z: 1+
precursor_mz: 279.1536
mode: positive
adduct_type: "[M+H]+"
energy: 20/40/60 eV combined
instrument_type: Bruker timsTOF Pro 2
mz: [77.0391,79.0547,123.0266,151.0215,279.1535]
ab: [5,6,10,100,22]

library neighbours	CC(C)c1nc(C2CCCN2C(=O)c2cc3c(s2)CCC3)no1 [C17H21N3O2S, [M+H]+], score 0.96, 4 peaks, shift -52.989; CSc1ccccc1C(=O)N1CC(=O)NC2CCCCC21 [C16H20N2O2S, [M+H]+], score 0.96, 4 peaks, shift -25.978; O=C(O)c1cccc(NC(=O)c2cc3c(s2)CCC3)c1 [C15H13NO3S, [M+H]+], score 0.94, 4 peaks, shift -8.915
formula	C15H22N2OS
groups	amide, secondary amine, thioether, benzene ring, pyrrolidine
smiles	CCCN(C(=O)c1ccc(SC)cc1)C1CCNC1
name	4-(methylsulfanyl)-N-propyl-N-(pyrrolidin-3-yl)benzamide
